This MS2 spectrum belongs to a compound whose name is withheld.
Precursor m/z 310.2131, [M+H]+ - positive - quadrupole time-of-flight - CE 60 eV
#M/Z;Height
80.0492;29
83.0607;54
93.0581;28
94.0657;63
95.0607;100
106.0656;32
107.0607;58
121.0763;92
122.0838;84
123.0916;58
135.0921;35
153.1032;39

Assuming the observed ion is [M+H]+, M is 310.2131 - 1.0073 = 309.2058 Da.
Mass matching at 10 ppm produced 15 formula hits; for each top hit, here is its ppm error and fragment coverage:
C16H27N3O3 +1.9 ppm, 100%
C10H28N7O2P +5.2 ppm, 25%
C14H24FN7 -6.1 ppm, 94%
C9H24FN9O2 +6.9 ppm, 25%
C11H25F2N7O -9.8 ppm, 25%
The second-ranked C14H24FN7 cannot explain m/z 153.1032, whereas C16H27N3O3 assigns it as C8H13N2O+.
Highest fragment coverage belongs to C16H27N3O3, which deviates by +1.9 ppm and has RDBE 5.
With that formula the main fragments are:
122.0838 C7H10N2+, loss of C9H18NO3
121.0763 C7H9N2+, loss of C9H19NO3
107.0607 C6H7N2+, loss of C10H21NO3
95.0607 C5H7N2+, loss of C11H21NO3
94.0657 C6H8N+, loss of C10H20N2O3
Substructure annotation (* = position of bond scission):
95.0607 *C(*)c1ccnn1C
Compound: CCC(CC)(CNC(=O)C1CCOC1c1ccnn1C)OC; Formula: C16H27N3O3
Spatial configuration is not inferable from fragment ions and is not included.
